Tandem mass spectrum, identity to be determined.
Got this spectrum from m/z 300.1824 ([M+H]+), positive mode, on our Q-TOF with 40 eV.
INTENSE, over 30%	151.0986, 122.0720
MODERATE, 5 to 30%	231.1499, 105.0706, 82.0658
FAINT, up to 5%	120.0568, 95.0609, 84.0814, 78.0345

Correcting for [M+H]+, the parent compound comes out at 300.1824 - 1.0073 = 299.1751 Da.
Of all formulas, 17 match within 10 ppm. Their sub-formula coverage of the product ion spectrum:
C16H21N5O +1.7 ppm, 100%
C13H22FN5O2 -2.1 ppm, 100%
C13H25N5OS -9.6 ppm, 100%
Equal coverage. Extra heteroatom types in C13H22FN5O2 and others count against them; C16H21N5O stands (+1.7 ppm, RDBE 9).
Annotated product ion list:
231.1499 C14H19N2O+, loss of C2H3N3
151.0986 C7H11N4+, loss of C9H11NO
122.0720 C6H8N3+, loss of C10H14N2O
105.0706 C8H9+, loss of C8H13N5O
82.0658 C5H8N+, loss of C11H14N4O
Here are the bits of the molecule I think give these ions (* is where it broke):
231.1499 *C1CCCN1CC(=O)NCc1cccc(C)c1
151.0986 *CN1CCCC1c1nnc[nH]1
122.0720 *CCCC(*)c1nnc[nH]1
105.0706 *Cc1cccc(C)c1
The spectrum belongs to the C16H21N5O compound Cc1cccc(CNC(=O)CN2CCCC2c2nnc[nH]2)c1.
